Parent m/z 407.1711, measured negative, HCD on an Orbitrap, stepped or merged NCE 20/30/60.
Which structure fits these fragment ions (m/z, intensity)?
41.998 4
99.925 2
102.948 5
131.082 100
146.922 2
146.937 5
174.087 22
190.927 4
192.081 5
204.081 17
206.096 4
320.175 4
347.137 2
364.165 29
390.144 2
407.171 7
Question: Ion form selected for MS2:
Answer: [M-H]-
Question: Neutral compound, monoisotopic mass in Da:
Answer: 408.1798
Question: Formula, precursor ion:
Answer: C22H23N4O4-
Question: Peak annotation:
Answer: 364.165 C21H22N3O3-, 320.175 C20H22N3O-, 206.096 C15H12N-, 204.081 C15H10N-, 192.081 C14H10N-, 174.087 C6H12N3O3-, 131.082 C5H11N2O2-, 41.998 CNO-
Question: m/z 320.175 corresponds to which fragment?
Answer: C20H22N3O-
Question: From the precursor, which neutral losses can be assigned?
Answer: CHNO (isocyanic acid) to 364.165
Question: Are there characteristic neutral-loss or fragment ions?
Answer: 41.998 = cyanate
Question: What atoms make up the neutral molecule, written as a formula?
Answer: C22H24N4O4
Question: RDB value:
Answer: 13
Question: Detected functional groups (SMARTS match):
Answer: carboxylic acid, amide, urea, benzene ring, indole
Question: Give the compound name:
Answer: EiM08-07336
Question: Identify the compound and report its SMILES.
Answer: NC(=O)NCCCC(NC(=O)Cn1c(-c2ccccc2)cc2ccccc21)C(=O)O
